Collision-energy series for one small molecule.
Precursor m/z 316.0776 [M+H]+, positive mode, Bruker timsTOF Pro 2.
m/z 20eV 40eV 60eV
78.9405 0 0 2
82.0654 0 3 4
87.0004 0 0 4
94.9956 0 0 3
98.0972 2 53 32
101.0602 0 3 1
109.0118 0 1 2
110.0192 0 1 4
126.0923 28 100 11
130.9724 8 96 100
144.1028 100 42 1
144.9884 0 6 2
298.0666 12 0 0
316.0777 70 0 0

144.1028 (C7H14NO2+) rules the low-energy spectrum, and 130.9724 (C5H4ClS+) rules the high-energy one.
Q: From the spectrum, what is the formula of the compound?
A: C14H18ClNO3S
Q: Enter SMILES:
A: CC1C(C(=O)O)CCCN1C(=O)CCc1cc(Cl)cs1
